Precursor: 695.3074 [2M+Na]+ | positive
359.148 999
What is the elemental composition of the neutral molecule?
C19H20N4O2
Assign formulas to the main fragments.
359.148 C19H20N4NaO2+
Instrument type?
Bruker timsTOF Pro 2
CE:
20/40/60 eV combined
Collision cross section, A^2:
256.6
